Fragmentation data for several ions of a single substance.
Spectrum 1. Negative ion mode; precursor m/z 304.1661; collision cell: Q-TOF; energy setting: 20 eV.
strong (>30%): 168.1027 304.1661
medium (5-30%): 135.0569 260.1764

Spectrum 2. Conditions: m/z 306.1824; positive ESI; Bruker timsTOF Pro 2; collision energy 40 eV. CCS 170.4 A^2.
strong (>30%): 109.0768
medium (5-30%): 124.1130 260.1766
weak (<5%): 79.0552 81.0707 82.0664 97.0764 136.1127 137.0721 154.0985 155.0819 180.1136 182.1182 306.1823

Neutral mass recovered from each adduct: 305.1734 from 304.1661 as [M-H]-; 305.1751 from 306.1824 as [M+H]+.
Empirical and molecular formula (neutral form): C16H23N3O3
Key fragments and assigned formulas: from the [M-H]- precursor, 260.1764 C15H22N3O-; 168.1027 C9H14NO2-; 135.0569 C7H7N2O-
Propose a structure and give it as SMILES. C12CCCCC1CC(C(=O)O)N2C(=O)Cn1nc(C)cc1C
